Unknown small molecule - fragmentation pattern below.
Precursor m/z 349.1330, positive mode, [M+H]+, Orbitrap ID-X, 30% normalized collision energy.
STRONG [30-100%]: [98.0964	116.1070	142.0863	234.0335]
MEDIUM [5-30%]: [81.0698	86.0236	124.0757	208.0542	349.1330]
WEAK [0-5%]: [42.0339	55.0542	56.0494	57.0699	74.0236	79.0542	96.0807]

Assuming [M+H]+, what neutral mass results? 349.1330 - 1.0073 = 348.1257 Da.
Taking C16H20N4O3S from the 45 candidates at 5 ppm (+0.3 ppm error, RDBE 9).
Can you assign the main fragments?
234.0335 C10H8N3O2S+, loss of C6H13NO
142.0863 C7H12NO2+, loss of C9H9N3OS
116.1070 C6H14NO+, loss of C10H7N3O2S
98.0964 C6H12N+, loss of C10H9N3O3S
81.0698 C6H9+, loss of C10H12N4O3S
Suggested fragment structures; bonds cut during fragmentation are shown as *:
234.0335 *C(=O)Nc1nnc(-c2ccc(OC)cc2)s1
142.0863 *C(=O)N1CC(O)C(C)(C)C1
116.1070 *N1CC(O)C(C)(C)C1
98.0964 *C1CN(*)CC1(C)C
This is 4-hydroxy-N-[5-(4-methoxyphenyl)-1,3,4-thiadiazol-2-yl]-3,3-dimethylpyrrolidine-1-carboxamide (C16H20N4O3S): COc1ccc(-c2nnc(NC(=O)N3CC(O)C(C)(C)C3)s2)cc1
